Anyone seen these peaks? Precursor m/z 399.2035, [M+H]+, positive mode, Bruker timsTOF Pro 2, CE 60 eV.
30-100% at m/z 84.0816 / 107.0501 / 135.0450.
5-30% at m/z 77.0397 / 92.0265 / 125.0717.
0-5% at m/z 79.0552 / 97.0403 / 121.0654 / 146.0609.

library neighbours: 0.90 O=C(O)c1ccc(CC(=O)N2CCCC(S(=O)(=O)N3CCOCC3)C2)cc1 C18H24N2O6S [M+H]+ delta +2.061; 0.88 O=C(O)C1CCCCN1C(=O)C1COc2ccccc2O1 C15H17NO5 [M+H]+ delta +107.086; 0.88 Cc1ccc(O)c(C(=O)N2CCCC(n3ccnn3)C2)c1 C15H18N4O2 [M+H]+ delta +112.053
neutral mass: 398.1954
formula: C21H26N4O4
rdbe: 11
groups: amide; methoxy; benzene ring; piperidine
smiles: COc1cccc(C(=O)NCC(=O)N2CCCCC2c2nnc(C3CCC3)o2)c1
